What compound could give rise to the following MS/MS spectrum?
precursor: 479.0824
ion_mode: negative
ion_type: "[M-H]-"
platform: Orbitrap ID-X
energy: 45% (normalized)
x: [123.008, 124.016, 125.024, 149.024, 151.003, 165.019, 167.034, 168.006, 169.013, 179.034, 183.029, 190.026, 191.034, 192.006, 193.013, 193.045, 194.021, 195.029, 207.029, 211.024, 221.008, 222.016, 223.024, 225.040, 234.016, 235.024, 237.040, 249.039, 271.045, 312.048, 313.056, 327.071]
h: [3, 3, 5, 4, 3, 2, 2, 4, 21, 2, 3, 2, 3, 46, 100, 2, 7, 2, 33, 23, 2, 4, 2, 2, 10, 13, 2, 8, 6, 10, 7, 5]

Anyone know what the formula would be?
C21H20O13
2D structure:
Oc1cc2c(c(O)c1OC)C1OC(COC(=O)c3cc(O)c(O)c(O)c3)C(O)C(O)C1OC2=O
Which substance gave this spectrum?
11-o-Galloylbergenin
